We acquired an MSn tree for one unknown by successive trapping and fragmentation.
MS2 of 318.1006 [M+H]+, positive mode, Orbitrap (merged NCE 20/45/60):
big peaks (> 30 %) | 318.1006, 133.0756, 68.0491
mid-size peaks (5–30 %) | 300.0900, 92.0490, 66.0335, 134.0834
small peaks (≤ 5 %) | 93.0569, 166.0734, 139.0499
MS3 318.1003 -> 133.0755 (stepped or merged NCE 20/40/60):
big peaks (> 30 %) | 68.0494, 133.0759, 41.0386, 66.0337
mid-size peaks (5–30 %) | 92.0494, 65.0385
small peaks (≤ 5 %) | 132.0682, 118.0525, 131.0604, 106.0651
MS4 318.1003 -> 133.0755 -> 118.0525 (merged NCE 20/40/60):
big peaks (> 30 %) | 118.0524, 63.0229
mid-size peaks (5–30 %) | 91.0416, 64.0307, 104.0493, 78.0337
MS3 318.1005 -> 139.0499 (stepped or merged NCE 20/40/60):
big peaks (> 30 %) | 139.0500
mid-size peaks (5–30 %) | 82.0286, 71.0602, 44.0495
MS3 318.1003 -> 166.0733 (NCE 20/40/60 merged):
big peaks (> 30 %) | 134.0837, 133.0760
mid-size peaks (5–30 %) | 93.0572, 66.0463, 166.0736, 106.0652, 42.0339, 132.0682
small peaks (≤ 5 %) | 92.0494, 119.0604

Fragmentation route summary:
C16H17ClN3O2+ -(C8H8ClNO2)-> C8H9N2+ -(CH3)-> C7H6N2+
{"formula": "C16H16ClN3O2", "smiles": "COc1ccc(NC(=O)c2cc(C)nc(C3CC3)n2)cc1Cl"}
